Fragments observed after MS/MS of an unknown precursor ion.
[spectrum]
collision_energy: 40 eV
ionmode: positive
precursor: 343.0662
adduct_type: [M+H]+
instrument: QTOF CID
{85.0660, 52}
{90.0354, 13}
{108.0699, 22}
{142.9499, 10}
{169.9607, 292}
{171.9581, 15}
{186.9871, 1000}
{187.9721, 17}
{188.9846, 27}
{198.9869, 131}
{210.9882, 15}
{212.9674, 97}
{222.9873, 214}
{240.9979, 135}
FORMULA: C14H19BrN2O3
NAME: N-(5-bromo-4-methylpyridin-2-yl)-3-[(oxolan-2-yl)methoxy]propanamide
SMILES: Cc1cc(NC(=O)CCOCC2CCCO2)ncc1Br
